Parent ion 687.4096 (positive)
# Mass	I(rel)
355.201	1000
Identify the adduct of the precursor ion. [2M+Na]+. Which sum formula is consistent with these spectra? C19H28N2O3. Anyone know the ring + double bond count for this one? 7. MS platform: Bruker timsTOF Pro 2. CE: 20/40/60 eV combined. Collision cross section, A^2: 263.6.
